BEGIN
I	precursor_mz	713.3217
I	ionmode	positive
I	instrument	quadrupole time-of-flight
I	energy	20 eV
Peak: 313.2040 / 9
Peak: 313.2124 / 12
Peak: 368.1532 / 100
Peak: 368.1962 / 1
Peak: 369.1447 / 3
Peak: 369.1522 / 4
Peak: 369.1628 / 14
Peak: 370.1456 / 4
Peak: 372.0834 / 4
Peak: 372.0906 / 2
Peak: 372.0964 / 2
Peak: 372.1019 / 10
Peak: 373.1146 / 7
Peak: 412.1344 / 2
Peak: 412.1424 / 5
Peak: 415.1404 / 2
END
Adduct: [2M+Na]+. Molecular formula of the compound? C19H21F2N3O. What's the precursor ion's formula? C38H42F4N6NaO2+.
